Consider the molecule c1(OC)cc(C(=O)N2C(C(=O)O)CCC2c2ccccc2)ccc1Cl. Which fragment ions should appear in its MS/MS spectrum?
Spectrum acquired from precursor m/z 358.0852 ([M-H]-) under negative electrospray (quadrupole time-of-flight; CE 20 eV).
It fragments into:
+++ (over 30%): 358.0846 [C19H17ClNO4-]
++ (5 to 30%): 141.0113 [C7H6ClO-]	172.0767 [C11H10NO-]	210.0324 [C10H9ClNO2-]	248.1070 [C17H14NO-]	286.0633 [C16H13ClNO2-]	298.0636 [C17H13ClNO2-]	299.0714 [C17H14ClNO2-]
+ (up to 5%): 144.0816 [C10H10N-]	183.0216	314.0945 [C18H17ClNO2-]
Collision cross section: 183.7
